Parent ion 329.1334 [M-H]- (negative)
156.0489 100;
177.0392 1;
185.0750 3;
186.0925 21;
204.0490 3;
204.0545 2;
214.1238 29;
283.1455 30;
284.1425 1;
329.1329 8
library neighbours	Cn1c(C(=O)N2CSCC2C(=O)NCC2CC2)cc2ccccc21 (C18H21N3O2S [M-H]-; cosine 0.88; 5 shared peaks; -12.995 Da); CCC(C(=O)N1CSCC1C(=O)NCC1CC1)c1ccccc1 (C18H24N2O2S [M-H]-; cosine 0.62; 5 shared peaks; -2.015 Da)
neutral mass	330.1402
candidate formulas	C18H22N2O2S (+1.4 ppm), C23H19FO (-4.0 ppm), C14H18N8S (+9.6 ppm); 57 CHNOPSFCl formulas within 10 ppm
formula	C18H22N2O2S
fragments	283.1455 C17H19N2O2-, 186.0925 C12H12NO-, 156.0489 C7H10NOS-
groups	amide; thioether; benzene ring
smiles	O=C(NCC1CC1)C1CSCN1C(=O)C1CC1c1ccccc1
instrument	Bruker timsTOF Pro 2
collision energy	20 eV
ccs	179.2
